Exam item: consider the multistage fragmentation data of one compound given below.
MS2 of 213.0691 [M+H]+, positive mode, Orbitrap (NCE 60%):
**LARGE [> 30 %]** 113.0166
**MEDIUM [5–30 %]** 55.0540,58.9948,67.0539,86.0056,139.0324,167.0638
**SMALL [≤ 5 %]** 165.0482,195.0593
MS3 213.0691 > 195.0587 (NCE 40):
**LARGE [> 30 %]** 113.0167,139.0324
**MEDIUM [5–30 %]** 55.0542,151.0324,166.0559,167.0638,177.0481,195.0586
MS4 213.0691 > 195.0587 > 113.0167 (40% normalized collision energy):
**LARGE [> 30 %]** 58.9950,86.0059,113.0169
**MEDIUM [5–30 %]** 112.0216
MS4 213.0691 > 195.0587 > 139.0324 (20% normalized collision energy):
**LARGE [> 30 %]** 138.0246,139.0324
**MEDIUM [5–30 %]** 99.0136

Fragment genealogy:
C9H13N2O2S+ -(H2O)-> C9H11N2OS+ -(C5H6O)-> C4H5N2S+
C9H13N2O2S+ -(H2O)-> C9H11N2OS+ -(C3H4O)-> C6H7N2S+
Question: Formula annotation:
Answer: C9H12N2O2S
Question: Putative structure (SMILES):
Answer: O=C(O)C1CCN(c2nccs2)CC1
Question: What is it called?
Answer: 1-(1,3-thiazol-2-yl)piperidine-4-carboxylic Acid
